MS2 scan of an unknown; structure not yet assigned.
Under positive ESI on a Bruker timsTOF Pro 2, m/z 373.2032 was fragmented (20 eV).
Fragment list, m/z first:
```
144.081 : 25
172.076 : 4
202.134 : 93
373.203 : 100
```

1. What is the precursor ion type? [M+H]+
2. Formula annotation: C23H24N4O
3. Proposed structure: Cc1cccc2c(CC(=O)N3CCCN(c4ccccc4C#N)CC3)c[nH]c12
